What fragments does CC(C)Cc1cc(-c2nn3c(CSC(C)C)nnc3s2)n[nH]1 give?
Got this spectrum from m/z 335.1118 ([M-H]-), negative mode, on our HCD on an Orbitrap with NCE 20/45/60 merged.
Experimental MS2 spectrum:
{"mz": [57.9751, 105.0327, 119.0357, 120.0435, 148.0872, 162.0902, 163.0980, 260.0839, 335.1116],
 "intensity": [10, 31, 6, 4, 75, 17, 2, 14, 100],
 "ion": ["", "", "", "", "", "", "", "C11H12N6S-", "C14H19N6S2-"]}
